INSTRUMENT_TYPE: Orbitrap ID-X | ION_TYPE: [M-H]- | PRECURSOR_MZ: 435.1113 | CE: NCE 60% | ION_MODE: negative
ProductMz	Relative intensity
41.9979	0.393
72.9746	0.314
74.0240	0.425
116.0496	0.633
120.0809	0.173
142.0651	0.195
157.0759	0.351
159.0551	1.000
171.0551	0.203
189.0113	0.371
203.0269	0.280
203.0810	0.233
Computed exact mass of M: 436.1205
Formula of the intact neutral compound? C22H20N4O4S
Identify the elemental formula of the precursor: C22H19N4O4S-
Peak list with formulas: 116.0496 C8H6N-; 74.0240 C2H4NO2-; 41.9979 CNO-
Substructure-indicative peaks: 74.0240 = glycinate, 41.9979 = cyanate
Write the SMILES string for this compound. C(CC(=O)NC(Cc1c[nH]c2ccccc12)C(=O)O)Sc1nc(=O)c2ccccc2[nH]1
